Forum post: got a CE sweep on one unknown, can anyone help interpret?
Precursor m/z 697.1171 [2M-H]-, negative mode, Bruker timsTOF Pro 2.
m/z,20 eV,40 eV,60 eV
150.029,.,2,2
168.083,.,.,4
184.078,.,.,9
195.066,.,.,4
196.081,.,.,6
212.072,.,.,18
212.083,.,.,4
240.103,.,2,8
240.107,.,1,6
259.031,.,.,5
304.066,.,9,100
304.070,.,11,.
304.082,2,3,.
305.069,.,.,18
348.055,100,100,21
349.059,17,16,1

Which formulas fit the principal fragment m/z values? 348.055 C16H14NO6S-. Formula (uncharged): C16H15NO6S. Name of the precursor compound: 2-(2,3-dihydro-1,4-benzodioxine-5-sulfonamido)-6-methylbenzoic acid. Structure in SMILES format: Cc1cccc(NS(=O)(=O)c2cccc3c2OCCO3)c1C(=O)O.
